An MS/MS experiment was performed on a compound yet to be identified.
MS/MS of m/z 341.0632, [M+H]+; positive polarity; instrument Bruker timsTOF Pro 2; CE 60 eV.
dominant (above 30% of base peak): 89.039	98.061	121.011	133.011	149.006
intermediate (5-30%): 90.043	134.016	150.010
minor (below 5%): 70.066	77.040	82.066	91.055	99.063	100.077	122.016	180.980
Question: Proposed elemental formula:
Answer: C14H16N2O4S2
Question: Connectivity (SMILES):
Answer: CC1OCCN(S(=O)(=O)c2csc3ccccc23)C1C(N)=O
